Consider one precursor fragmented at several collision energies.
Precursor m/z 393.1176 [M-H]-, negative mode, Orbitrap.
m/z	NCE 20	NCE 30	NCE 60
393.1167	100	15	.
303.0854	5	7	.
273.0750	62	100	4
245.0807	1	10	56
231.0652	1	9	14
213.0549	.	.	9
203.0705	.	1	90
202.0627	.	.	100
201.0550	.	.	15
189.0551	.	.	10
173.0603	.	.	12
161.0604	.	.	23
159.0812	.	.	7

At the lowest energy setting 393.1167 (C19H21O9-) is the base peak; at the highest, 202.0627 (C12H10O3-) is.
Formula: C19H22O9
Class: Organic oxygen compounds > Organooxygen compounds > Carbohydrates and carbohydrate conjugates
Np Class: Polyketides / Chromanes / Chromones
Smiles: CC(=O)Cc1cc(=O)c2c(C)cc(O)c(C3OC(CO)C(O)C(O)C3O)c2o1
Name: Aloeresin B
